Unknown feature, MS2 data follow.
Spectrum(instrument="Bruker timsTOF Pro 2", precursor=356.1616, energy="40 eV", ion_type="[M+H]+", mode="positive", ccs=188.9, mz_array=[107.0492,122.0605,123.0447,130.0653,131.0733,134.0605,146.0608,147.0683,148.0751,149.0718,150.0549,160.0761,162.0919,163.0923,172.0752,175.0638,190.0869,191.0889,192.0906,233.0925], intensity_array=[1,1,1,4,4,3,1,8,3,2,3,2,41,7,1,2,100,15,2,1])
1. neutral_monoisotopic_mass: 355.1532
2. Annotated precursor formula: C19H22N3O4+
3. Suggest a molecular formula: C19H21N3O4
4. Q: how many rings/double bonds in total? 11
5. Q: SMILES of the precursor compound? COc1cccc(N2CC(NC(=O)c3noc4c3CCCC4)CC2=O)c1
